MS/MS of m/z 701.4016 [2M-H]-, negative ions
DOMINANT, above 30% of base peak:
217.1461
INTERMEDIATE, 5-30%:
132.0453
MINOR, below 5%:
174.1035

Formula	C20H25N5O
Fragments	217.1461 C12H17N4-; 132.0453 C8H6NO-
Smiles	Cc1cnccc1CC(=O)N1CC(c2nc(C3CC3)n[nH]2)C(C2CC2)C1
Instrument	Bruker timsTOF Pro 2
Collision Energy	60 eV
Ccs	272.2
